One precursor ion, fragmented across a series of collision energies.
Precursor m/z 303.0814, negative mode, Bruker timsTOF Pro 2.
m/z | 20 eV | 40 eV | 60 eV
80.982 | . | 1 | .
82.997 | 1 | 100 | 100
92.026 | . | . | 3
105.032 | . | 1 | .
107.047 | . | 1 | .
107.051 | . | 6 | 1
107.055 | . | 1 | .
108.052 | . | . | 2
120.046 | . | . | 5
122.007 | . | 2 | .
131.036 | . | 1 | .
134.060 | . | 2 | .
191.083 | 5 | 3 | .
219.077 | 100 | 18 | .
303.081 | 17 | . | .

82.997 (C4H3S-) becomes the base peak at high energy, while 219.077 (C11H11N2O3-) holds that role at low energy.
ADDUCT	[M-H]-
FRAGMENTS	219.077 C11H11N2O3-, 82.997 C4H3S-
FORMULA	C15H16N2O3S
NAME	N-[(3-methoxyphenyl)methyl]-2-[(thiophen-2-yl)formamido]acetamide
SMILES	O(C)c1cccc(CNC(=O)CNC(=O)c2cccs2)c1
